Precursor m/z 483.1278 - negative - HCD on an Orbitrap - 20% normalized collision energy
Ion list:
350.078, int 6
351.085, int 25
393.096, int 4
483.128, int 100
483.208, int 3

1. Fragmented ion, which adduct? [M-H]-
2. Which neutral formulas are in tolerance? C14H32Cl2FN6O3PS (-0.9 ppm), C20H28Cl2F2N2O5 (+1.5 ppm), C17H16F4N10O3 (+1.6 ppm), C25H24O10 (-3.9 ppm), C20H23F3N6OS2 (+4.9 ppm); 212 CHNOPSFCl formulas within 5 ppm
3. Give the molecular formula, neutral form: C25H24O10
4. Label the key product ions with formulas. 393.096 C22H17O7-; 351.085 C20H15O6-; 350.078 C20H14O6-
5. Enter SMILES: COc1c(-c2ccc(O)cc2)cc(OC)c2c1oc1cc(O)c(OC3OC(CO)C(O)C3O)cc12
